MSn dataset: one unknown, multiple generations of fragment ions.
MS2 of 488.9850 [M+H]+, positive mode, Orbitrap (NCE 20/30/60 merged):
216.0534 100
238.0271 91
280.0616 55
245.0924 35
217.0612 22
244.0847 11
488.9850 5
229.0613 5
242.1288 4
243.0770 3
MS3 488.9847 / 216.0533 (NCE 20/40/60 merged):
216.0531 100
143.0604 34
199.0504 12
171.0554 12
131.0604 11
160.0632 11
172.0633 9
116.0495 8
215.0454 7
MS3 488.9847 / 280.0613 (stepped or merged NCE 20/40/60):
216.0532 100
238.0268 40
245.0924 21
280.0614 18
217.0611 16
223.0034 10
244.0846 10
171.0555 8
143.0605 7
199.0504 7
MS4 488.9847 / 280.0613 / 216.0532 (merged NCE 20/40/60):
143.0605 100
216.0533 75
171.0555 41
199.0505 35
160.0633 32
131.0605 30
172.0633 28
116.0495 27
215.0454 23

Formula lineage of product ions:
C19H16Cl3N2O5S+, minus C8H8Cl3O2S gives C11H8N2O3+
{"formula": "C19H15Cl3N2O5S", "smiles": "O=C(O)c1cc2c(Cl)c(N3CCN(S(=O)(=O)c4c(Cl)cccc4Cl)CC3)ccc2o1", "name": "Vonafexor"}
